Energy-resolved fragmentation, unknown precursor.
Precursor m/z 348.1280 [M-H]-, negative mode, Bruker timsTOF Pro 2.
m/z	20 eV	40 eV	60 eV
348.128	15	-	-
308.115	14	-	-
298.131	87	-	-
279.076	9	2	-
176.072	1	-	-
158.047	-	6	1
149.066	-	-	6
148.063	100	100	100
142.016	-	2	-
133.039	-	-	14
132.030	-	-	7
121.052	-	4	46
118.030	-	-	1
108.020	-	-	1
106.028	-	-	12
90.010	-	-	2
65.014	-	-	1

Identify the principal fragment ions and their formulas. 308.115 C16H14N5O2-, 298.131 C15H16N5O2-, 148.063 C6H6N5-, 121.052 C5H5N4-. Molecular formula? C16H17F2N5O2. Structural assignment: CCOc1cccc(CNc2ncnc3c2cnn3C)c1OC(F)F. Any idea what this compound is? N-{[2-(difluoromethoxy)-3-ethoxyphenyl]methyl}-1-methyl-1H-pyrazolo[3,4-d]pyrimidin-4-amine.
